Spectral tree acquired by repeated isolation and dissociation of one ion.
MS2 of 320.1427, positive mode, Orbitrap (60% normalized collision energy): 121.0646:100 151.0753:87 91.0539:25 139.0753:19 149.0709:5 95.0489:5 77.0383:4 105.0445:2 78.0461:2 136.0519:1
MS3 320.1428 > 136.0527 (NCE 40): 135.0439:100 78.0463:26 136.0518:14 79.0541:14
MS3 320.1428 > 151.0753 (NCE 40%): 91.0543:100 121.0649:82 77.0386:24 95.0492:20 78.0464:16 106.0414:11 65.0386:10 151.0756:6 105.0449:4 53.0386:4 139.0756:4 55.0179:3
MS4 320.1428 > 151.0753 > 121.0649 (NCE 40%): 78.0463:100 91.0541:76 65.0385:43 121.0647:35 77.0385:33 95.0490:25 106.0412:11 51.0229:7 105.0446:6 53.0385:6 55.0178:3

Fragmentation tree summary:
C16H22N3O2S+ -(C8H14N3S)-> C8H8O2+
C16H22N3O2S+ -(C7H11N3S)-> C9H11O2+ -(CH2O)-> C8H9O+
{"adduct": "[M+H]+", "formula": "C16H21N3O2S", "smiles": "COc1ccc(CNCCCSc2ncccn2)c(OC)c1"}
